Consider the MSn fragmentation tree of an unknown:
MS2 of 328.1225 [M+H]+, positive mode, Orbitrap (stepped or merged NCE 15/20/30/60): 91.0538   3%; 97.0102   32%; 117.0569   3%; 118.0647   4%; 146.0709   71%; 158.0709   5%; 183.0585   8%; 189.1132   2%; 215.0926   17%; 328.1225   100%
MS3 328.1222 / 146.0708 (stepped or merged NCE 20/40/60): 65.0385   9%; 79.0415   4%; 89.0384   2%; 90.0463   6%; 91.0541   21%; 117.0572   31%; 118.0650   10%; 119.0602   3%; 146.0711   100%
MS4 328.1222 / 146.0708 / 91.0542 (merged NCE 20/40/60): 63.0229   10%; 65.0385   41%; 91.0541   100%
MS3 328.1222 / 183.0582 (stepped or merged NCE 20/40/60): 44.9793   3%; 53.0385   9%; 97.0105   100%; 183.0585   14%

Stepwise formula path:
C16H18N5OS+, minus C8H10N2OS gives C8H8N3+, minus CHN3 gives C7H7+
C16H18N5OS+, minus C8H7N3 gives C8H11N2OS+
Give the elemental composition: C16H17N5OS
Identify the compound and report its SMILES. C(NC(=O)NCCn1cc(-c2ccncc2)cn1)c1cccs1
